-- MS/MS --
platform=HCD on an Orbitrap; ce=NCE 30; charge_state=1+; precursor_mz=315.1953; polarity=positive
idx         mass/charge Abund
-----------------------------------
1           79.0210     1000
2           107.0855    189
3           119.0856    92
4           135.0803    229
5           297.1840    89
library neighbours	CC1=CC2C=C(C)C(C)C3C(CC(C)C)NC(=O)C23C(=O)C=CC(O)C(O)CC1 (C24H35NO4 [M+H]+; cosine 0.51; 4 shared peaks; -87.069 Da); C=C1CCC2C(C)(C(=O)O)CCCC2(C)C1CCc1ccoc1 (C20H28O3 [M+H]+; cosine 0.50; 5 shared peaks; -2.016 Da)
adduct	[M+H-2H2O]+
candidate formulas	C20H30O5 (-0.5 ppm), C11H24F2N10O (-3.2 ppm), C21H31FOS (+3.4 ppm); 14 CHNOPSFCl formulas within 5 ppm
formula	C20H30O5
np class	Terpenoids > Diterpenoids > Kaurane and Phyllocladane diterpenoids
smiles	C=C1C(=O)C23C(O)CC4C(C)(C)CCC(O)C4(CO)C2CCC1C3O
name	kamebakaurin
